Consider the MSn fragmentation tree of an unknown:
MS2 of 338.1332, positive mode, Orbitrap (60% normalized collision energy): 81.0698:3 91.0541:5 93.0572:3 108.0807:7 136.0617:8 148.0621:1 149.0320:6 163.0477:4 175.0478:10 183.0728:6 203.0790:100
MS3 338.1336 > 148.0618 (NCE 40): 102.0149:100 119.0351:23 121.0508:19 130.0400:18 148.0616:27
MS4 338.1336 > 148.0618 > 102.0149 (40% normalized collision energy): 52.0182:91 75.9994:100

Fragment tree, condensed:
C14H15F3N7+ -(C8H9F3N2)-> C6H6N5+
1. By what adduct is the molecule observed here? [M+H]+
2. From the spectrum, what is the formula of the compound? C14H14F3N7
3. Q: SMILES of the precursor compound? FC(F)(F)c1nc(CNc2ncnc3nc[nH]c23)c2n1CCCC2
